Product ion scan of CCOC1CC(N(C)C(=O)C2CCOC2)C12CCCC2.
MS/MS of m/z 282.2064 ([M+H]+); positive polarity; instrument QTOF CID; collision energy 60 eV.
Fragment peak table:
# mz|rel. int.|assignment
65.039|0.04|C5H5+
67.054|0.02|C5H7+
70.065|0.09|C4H8N+
77.039|0.50|C6H5+
79.055|1.00|C6H7+
81.070|0.33|C6H9+
91.055|0.30|C7H7+
94.065|0.02|C6H8N+
96.081|0.04|C6H10N+
105.070|0.07|C8H9+
107.086|0.05|C8H11+
108.081|0.02|C7H10N+
138.128|0.04|C9H16N+
Ion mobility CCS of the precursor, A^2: 166.3
